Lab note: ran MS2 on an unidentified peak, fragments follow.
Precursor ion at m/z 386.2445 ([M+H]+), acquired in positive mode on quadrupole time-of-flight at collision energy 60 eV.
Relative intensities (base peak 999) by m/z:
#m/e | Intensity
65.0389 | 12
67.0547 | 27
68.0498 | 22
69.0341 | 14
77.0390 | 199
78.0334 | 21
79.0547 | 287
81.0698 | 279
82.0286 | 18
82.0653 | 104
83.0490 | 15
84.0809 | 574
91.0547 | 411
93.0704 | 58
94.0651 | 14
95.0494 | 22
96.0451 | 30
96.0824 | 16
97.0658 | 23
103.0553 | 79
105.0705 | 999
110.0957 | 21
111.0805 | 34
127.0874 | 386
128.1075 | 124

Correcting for [M+H]+, the parent compound comes out at 386.2445 - 1.0073 = 385.2372 Da.
Formula: C22H31N3O3, +1.8 ppm, RDBE 9 (one of 45 candidates at 10 ppm).
Can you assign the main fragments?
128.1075 C7H14NO+, loss of C15H18N2O2
127.0874 C6H11N2O+, loss of C16H21NO2
105.0705 C8H9+, loss of C14H23N3O3
91.0547 C7H7+, loss of C15H25N3O3; benzyl/tropylium
84.0809 C5H10N+, loss of C17H22N2O3; tetrahydropyridinium (piperidine type)
82.0653 C5H8N+, loss of C17H24N2O3
81.0698 C6H9+, loss of C16H23N3O3
79.0547 C6H7+, loss of C16H25N3O3
77.0390 C6H5+, loss of C16H27N3O3; phenyl
Fragments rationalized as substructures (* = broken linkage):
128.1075 *N1CC2(CCOCC2)C1
105.0705 *CCc1ccccc1
91.0547 *Cc1ccccc1
84.0809 *C1CCN(*)CC1
The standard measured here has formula C22H31N3O3 and structure O=C(CCc1ccccc1)N1CCC(NC(=O)N2CC3(CCOCC3)C2)CC1.
